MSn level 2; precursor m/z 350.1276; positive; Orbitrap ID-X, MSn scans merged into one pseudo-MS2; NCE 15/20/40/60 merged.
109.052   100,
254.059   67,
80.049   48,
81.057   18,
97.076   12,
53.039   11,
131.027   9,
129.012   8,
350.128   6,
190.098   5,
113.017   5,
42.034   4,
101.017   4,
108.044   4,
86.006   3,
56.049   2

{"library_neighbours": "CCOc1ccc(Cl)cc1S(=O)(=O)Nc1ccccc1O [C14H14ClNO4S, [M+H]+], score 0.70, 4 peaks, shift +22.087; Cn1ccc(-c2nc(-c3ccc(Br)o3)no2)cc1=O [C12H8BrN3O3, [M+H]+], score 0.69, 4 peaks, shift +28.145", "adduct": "[M+H]+", "formula": "C15H19N5O3S", "precursor_ion": "C15H20N5O3S+", "fragments": "254.059 C10H12N3O3S+; 190.098 C10H12N3O+; 129.012 C4H5N2OS+; 109.052 C6H7NO+; 97.076 C5H9N2+; 81.057 C5H7N+; 80.049 C5H6N+; 53.039 C4H5+", "groups": "sulfonamide; furan; imidazole; pyrazole", "smiles": "Cc1cc(C)n(C(CNS(=O)(=O)c2cn(C)cn2)c2ccco2)n1"}
